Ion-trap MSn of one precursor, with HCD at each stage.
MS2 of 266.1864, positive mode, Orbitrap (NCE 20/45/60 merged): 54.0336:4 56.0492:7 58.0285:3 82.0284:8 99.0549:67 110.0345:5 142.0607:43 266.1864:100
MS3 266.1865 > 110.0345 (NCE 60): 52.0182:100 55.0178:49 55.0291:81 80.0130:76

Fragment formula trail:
C14H24N3O2+ -(C10H20O)-> C4H4N3O+
- What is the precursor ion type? [M+H]+
- what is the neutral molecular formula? C14H23N3O2
- SMILES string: CCC(NC(=O)c1cc(=O)[nH]n1C)C1CCCCC1
